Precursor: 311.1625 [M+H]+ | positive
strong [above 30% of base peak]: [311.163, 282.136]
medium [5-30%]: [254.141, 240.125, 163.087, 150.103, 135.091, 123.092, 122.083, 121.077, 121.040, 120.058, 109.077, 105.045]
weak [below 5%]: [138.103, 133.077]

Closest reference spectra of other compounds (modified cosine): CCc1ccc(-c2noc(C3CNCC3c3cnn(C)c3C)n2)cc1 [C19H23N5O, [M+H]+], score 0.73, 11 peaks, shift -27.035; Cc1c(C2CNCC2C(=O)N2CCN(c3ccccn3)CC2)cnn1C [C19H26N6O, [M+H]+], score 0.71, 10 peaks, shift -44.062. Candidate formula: C16H18N6O. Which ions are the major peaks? 282.136 C15H16N5O+; 150.103 C8H12N3+; 109.077 C6H9N2+. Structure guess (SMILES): Cc1c(C2CNCC2c2nc(-c3ccncc3)no2)cnn1C. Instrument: Bruker timsTOF Pro 2. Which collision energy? 20/40/60 eV combined. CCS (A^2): 183.1.
